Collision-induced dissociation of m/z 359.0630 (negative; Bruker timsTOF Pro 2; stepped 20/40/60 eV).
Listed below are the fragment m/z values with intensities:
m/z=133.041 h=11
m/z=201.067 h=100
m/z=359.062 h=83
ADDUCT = [M-H]-
FORMULA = C18H17ClN2O2S
SMILES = CSc1ccc(Cl)c(C(=O)Nc2cccc(NC(=O)C3CC3)c2)c1
